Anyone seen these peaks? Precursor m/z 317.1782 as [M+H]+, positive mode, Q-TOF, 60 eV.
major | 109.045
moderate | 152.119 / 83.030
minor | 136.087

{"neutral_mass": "316.1699", "diagnostic_ions": "109.045 = fluorobenzyl", "formula": "C17H21FN4O", "groups": "amide, tertiary amine, benzene ring, pyrazole, aryl fluoride", "smiles": "CN(C)C(=O)C1c2cnn(C)c2CCN1Cc1cccc(F)c1"}
